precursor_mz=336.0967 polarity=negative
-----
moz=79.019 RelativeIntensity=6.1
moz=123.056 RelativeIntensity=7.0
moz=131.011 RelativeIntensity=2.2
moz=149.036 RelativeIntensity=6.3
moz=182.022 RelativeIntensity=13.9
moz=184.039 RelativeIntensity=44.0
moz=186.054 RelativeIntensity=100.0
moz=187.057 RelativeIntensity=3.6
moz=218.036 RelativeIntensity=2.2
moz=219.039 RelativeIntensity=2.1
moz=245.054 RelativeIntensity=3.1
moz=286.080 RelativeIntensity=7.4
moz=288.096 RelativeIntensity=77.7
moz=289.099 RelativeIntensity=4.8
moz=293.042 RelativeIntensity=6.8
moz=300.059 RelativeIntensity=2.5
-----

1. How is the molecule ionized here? [M-H]-
2. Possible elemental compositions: C7H16F4N7O2P (+0.2 ppm), C16H14F3N3O2 (+0.5 ppm), C11H15ClF3N7 (+3.0 ppm), C19H13F2N3O (+3.9 ppm); 72 CHNOPSFCl formulas within 10 ppm
3. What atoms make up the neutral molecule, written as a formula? C16H14F3N3O2
4. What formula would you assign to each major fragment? 288.096 C15H12F2N3O-, 186.054 C9H7F3N-, 184.039 C9H5F3N-
5. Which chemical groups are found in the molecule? amide; benzene ring; aryl fluoride
6. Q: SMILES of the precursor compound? c12cc(F)c(F)c(F)c1CCCN2C(=O)c1c(C)c(C)n[nH]c1=O
7. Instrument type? Bruker timsTOF Pro 2
8. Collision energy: 40 eV
9. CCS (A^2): 172.5
